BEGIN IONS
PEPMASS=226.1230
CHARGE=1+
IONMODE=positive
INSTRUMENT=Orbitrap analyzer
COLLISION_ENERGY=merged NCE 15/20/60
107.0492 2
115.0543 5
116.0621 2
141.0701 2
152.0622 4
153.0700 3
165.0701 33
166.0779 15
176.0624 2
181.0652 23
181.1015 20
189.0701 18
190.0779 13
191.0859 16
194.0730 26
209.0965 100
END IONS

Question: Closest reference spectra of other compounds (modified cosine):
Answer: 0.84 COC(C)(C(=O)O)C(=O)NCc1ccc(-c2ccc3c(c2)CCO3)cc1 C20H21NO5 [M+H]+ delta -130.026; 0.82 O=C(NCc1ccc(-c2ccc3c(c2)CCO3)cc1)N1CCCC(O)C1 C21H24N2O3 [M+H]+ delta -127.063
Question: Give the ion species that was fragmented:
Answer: [M+H]+
Question: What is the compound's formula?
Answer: C15H15NO
Question: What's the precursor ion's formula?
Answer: C15H16NO+
Question: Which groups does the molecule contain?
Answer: phenol; primary amine; benzene ring
Question: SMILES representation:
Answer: C1(c2ccc(-c3cccc(O)c3)cc2)CC1N
Question: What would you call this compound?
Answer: OG-L002
